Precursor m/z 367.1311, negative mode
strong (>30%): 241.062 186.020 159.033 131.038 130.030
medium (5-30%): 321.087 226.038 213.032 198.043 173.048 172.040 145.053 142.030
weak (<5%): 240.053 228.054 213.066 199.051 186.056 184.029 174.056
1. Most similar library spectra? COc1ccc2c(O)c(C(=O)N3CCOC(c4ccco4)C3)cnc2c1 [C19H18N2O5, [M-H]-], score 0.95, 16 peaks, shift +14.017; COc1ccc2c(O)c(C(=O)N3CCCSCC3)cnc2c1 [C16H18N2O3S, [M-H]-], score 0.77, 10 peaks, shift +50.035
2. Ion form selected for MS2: [M-H]-
3. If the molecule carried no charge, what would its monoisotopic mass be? 368.1372
4. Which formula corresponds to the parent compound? C20H20N2O5
5. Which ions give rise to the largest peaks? 241.062 C13H9N2O3-; 226.038 C12H6N2O3-; 186.020 C10H4NO3-; 172.040 C10H6NO2-; 159.033 C9H5NO2-; 142.030 C9H4NO-; 131.038 C8H5NO-; 130.030 C8H4NO-
6. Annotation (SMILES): COc1ccc2c(O)c(C(=O)N3CCOC(c4ccc(C)o4)C3)cnc2c1
7. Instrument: Bruker timsTOF Pro 2
8. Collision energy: 60 eV
9. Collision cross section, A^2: 194.6
